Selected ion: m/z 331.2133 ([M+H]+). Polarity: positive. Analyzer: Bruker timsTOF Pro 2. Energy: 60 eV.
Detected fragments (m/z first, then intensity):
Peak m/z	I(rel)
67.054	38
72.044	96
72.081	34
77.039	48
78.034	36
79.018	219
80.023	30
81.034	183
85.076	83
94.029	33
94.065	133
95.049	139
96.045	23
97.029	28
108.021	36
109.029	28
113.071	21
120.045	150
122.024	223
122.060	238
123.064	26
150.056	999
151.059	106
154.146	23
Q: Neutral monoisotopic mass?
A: 330.2056
Q: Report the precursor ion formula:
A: C18H27N4O2+
Q: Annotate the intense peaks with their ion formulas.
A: 122.060 C7H8NO+, 81.034 C5H5O+, 79.018 C5H3O+
Q: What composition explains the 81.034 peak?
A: C5H5O+
Q: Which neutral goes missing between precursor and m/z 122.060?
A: C11H19N3O
Q: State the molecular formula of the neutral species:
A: C18H26N4O2
Q: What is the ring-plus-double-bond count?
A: 8
Q: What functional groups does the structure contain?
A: amide; tertiary amine; furan; pyrazole
Q: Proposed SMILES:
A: CN(C)CCN(C(=O)c1ccc(Cn2cccn2)o1)C1CCCC1
